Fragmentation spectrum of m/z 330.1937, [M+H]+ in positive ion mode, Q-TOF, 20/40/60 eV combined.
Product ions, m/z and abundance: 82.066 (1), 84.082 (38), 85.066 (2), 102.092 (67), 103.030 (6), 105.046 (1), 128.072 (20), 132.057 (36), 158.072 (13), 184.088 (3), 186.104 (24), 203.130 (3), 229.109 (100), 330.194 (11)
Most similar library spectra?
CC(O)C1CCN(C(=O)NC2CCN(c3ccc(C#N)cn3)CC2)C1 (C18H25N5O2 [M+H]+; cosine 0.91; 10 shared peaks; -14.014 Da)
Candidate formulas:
C15H28N3O3P (-1.2 ppm), C16H28ClN3O2 (-1.8 ppm), C17H23N5O2 (+3.8 ppm); 25 CHNOPSFCl formulas within 10 ppm
Give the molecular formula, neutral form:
C17H23N5O2
Formula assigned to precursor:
C17H24N5O2+
Determine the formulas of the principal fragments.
229.109 C12H13N4O+, 186.104 C11H12N3+, 132.057 C7H6N3+, 102.092 C5H12NO+, 84.082 C5H10N+
Key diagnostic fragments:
84.082 = tetrahydropyridinium (piperidine type)
What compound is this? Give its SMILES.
C(#N)c1ccc(N2CCC(NC(=O)N3CCCC(O)C3)CC2)nc1
